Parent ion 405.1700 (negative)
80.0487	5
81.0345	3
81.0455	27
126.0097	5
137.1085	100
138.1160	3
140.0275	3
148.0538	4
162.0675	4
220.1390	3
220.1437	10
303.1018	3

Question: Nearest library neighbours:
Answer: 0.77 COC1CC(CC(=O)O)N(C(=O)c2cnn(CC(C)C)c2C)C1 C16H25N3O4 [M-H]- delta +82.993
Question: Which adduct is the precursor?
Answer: [M+HCOO]-
Question: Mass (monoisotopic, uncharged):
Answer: 360.1717
Question: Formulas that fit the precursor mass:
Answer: C19H25ClN4O (+0.3 ppm), C12H24N8O3S (+7.2 ppm), C14H22F6N4 (-8.5 ppm); 67 CHNOPSFCl formulas within 10 ppm
Question: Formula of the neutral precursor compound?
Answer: C19H25ClN4O
Question: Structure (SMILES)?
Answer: Cc1nn(C(C)(C)C)cc1C(=O)NC1CCN(c2ccc(Cl)cc2)C1
Question: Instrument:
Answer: Bruker timsTOF Pro 2
Question: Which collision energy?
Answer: 60 eV
Question: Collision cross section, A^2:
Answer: 208.2
